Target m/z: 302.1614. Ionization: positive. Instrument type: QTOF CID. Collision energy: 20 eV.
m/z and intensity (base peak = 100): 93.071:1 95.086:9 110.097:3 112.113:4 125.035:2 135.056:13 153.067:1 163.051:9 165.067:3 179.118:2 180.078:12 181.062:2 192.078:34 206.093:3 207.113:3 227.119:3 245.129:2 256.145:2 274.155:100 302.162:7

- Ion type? [M+H]+
- Elemental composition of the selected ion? C15H20N5O2+
- Determine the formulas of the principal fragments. 274.155 C15H20N3O2+; 192.078 C9H10N3O2+; 180.078 C8H10N3O2+; 163.051 C8H7N2O2+; 135.056 C7H7N2O+; 112.113 C7H14N+; 95.086 C7H11+
- What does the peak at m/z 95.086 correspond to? C7H11+
- Elemental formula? C15H19N5O2
- RDBE: 9
- Translate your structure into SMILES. CC1(C2CCN(C(=O)c3cc(=O)[nH]c(C4CC4)n3)CC2)N=N1
